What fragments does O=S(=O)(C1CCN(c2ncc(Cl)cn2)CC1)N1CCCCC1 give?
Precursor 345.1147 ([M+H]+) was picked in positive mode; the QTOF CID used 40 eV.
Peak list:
x:112.9906; y:3; assignment:C4H2ClN2+
x:130.0173; y:5; assignment:C4H5ClN3+
x:140.0013; y:5; assignment:C5H3ClN3+
x:142.0170; y:100; assignment:C5H5ClN3+
x:154.0174; y:3; assignment:C6H5ClN3+
x:168.0328; y:80; assignment:C7H7ClN3+
x:181.0409; y:3
x:194.0487; y:3; assignment:C9H9ClN3+
x:196.0642; y:83; assignment:C9H11ClN3+
Collision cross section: 176.0
